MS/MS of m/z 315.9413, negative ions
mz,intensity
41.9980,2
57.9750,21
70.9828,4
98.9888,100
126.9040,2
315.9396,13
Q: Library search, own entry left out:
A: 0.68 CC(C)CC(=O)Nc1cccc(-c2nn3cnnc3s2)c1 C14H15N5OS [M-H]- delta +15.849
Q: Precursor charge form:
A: [M-H]-
Q: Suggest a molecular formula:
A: C9H8IN3S
Q: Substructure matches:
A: thioether, benzene ring
Q: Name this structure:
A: 3-[(4-iodobenzyl)thio]-4H-1,2,4-triazole
Q: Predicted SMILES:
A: Ic1ccc(CSc2ncn[nH]2)cc1
Q: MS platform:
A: Orbitrap ID-X
Q: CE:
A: NCE 20/30/60 merged
